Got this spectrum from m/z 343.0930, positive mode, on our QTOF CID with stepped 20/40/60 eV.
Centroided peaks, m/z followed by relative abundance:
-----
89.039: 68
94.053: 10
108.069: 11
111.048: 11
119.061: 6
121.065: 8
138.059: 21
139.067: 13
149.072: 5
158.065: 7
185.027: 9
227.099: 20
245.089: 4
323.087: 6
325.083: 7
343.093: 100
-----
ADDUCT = [M+H]+
PRECURSOR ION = C15H17F2N2O3S+
FORMULA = C15H16F2N2O3S
GROUPS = methoxy, aniline nitrogen, sulfonamide, benzene ring, pyridine
NAME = N-[6-(1,1-difluoroethyl)pyridin-2-yl]-4-(methoxymethyl)benzene-1-sulfonamide
SMILES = CC(F)(F)c1cccc(NS(=O)(=O)c2ccc(COC)cc2)n1
